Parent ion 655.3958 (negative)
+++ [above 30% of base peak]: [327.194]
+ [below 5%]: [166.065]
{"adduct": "[2M-H]-", "formula": "C17H24N6O", "groups": "urea; benzene ring", "smiles": "CCC1c2ccccc2CCN1C(=O)NCc1nnc(N(C)C)[nH]1", "instrument": "Bruker timsTOF Pro 2", "collision_energy": "40 eV", "ccs": "250.0"}
